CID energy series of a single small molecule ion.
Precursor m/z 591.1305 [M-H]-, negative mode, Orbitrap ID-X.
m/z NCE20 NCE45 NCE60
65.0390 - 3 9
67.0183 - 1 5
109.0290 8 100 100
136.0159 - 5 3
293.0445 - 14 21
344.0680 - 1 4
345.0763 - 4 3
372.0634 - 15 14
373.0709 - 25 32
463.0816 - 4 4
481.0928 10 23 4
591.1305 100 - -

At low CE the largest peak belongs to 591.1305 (C34H23O10-); by high CE, 109.0290 (C6H5O2-) is largest.
FORMULA: C34H24O10
CLASS: Phenylpropanoids and polyketides > 2-arylbenzofuran flavonoids
NAME: Mulberrofuran q
SMILES: CC12CC(c3ccc(O)cc3O1)C13OC1(c1ccc(O)cc1O)Oc1cc(-c4cc5ccc(O)cc5o4)cc(O)c1C3C2=O
